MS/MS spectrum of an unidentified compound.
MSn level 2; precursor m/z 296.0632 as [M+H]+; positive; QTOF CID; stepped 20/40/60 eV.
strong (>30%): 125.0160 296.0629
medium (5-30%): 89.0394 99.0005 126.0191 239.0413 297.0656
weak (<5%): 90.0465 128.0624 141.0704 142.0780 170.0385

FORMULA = C13H14ClN3OS
SMILES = CCc1nnsc1C(=O)N(C)Cc1ccc(Cl)cc1
